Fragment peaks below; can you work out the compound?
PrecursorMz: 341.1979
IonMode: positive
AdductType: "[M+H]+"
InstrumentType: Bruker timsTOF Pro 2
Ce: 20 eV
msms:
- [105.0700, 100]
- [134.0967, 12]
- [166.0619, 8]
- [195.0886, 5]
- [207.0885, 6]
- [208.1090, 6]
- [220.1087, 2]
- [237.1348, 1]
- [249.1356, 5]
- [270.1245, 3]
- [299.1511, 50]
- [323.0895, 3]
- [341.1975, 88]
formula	C19H24N4O2
smiles	Cc1ccc(CN2CC(C(=O)Nc3ccnn3C(C)C)CC2=O)cc1
